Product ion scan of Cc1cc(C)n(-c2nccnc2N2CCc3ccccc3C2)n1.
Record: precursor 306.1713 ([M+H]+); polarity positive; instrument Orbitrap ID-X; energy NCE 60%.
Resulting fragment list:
82.0649 8
115.0541 11 C9H7+
117.0698 7 C9H9+
134.0712 8 C7H8N3+
161.0821 12 C8H9N4+
175.0979 6 C9H11N4+
187.0851 8 C9H9N5+
202.1087 100 C10H12N5+
